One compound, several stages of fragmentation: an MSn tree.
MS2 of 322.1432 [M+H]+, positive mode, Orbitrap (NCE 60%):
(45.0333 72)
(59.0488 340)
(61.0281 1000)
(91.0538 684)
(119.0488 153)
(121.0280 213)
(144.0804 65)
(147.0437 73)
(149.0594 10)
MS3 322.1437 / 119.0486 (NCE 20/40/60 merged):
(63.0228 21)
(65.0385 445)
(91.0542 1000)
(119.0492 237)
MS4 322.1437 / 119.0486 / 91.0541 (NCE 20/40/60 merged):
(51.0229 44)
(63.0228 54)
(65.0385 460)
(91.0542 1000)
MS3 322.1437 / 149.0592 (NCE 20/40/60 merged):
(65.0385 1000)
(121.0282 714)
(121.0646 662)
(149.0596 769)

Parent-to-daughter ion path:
C20H20NO3+, minus C12H13NO2 gives C8H7O+, minus CO gives C7H7+
C20H20NO3+, minus C11H11NO gives C9H9O2+
What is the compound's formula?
C20H19NO3
Which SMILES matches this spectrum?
COCCOc1ccccc1C(=O)Nc1cccc2ccccc12
